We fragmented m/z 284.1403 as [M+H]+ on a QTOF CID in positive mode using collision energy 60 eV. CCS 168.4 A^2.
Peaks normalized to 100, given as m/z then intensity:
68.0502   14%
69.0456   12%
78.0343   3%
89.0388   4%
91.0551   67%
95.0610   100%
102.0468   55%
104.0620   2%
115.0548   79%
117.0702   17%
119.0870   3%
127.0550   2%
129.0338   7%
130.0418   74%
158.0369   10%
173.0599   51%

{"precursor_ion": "C16H18N3O2+", "formula": "C16H17N3O2", "smiles": "CCc1ccc2occ(C(=O)NC(C)c3cc[nH]n3)c2c1"}
